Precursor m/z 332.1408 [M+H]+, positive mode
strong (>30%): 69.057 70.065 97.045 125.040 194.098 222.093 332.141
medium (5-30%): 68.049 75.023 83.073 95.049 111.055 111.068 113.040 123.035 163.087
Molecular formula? C17H18FN3O3
Annotate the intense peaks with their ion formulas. 222.093 C12H13FNO2+; 194.098 C11H13FNO+; 125.040 C7H6FO+; 97.045 C6H6F+; 70.065 C4H8N+
Predicted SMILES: Cc1ccc(OC2CCN(C(=O)COc3ccccc3F)C2)nn1
Instrument: Orbitrap ID-X, MSn scans merged into one pseudo-MS2
Which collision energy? stepped or merged NCE 15/20/40/60
